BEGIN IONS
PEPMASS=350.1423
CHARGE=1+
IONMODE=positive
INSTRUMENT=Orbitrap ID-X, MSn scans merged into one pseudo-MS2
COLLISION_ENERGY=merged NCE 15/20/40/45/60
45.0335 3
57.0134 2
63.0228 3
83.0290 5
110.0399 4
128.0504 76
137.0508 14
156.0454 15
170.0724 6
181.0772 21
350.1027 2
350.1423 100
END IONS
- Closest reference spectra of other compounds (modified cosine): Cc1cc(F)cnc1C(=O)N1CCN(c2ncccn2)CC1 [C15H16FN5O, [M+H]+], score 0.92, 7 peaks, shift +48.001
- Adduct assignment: [M+H]+
- Identify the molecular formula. C16H17F2N5O2
- Precursor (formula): C16H18F2N5O2+
- Which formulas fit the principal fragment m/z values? 181.0772 C9H10FN2O+, 170.0724 C7H9FN3O+, 137.0508 C7H6FN2+, 110.0399 C6H5FN+
- Calc. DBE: 10
- Top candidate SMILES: C1CN(c2nc(C)c(F)c(=O)[nH]2)CCN1C(=O)c1cc(C)c(F)cn1
